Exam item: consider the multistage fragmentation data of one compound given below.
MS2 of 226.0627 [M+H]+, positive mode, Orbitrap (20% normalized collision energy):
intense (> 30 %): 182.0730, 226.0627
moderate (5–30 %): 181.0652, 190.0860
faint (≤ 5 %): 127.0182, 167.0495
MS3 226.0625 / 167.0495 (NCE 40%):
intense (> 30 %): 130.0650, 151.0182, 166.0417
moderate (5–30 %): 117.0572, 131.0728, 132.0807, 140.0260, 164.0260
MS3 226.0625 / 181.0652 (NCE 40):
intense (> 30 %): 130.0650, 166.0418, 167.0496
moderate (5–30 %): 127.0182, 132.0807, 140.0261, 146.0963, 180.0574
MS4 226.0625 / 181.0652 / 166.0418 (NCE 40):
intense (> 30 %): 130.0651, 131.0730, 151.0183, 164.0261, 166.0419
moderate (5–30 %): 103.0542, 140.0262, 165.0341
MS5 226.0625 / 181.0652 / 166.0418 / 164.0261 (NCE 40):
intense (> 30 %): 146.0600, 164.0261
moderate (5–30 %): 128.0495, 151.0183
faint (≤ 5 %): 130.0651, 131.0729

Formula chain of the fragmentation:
C11H13ClNO2+, minus C2H3O2 gives C9H10ClN+
C11H13ClNO2+, minus CHO2 gives C10H12ClN+, minus CH3 gives C9H9ClN+, minus H2 gives C9H7ClN+
FORMULA	C11H12ClNO2
SMILES	CC1(C)C(C(=O)O)C1c1ccncc1Cl
